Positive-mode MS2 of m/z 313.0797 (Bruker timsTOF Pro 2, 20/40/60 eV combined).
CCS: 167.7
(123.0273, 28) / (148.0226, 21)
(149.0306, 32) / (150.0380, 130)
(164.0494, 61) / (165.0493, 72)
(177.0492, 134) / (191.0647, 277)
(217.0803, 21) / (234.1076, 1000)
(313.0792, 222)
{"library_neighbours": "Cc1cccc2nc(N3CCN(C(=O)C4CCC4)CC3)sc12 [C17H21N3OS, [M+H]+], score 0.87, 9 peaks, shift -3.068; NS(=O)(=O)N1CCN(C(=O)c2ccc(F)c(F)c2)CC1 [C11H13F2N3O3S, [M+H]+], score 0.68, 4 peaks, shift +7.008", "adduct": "[M+H]+", "candidate_formulas": "C16H15ClF2O2 (-1.4 ppm), C12H16N4O2S2 (+3.1 ppm), C20H9FN2O (+8.1 ppm); 73 CHNOPSFCl formulas within 10 ppm", "formula": "C12H16N4O2S2", "smiles": "Cc1cccc2sc(N3CCN(S(N)(=O)=O)CC3)nc12"}
